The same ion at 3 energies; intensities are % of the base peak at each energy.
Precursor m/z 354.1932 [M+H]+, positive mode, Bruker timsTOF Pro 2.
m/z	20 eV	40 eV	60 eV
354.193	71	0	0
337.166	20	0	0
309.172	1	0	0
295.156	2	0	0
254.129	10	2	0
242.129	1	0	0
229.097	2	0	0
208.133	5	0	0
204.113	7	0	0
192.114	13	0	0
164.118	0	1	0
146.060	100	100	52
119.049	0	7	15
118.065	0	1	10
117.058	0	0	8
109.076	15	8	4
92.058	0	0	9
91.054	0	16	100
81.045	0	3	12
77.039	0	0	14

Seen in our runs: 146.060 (C9H8NO+) tops the low-energy scan, 91.054 (C7H7+) tops the high-energy scan.
Fragments: 337.166 C19H21N4O2+; 254.129 C15H16N3O+; 192.114 C10H14N3O+; 146.060 C9H8NO+; 119.049 C8H7O+; 109.076 C6H9N2+; 91.054 C7H7+; 81.045 C4H5N2+
Formula: C19H23N5O2
Smiles: CCn1nccc1C1NC(=O)CCC1NCc1ccc(OC)c(C#N)c1
Name: 5-({[2-(1-ethyl-1H-pyrazol-5-yl)-6-oxopiperidin-3-yl]amino}methyl)-2-methoxybenzonitrile
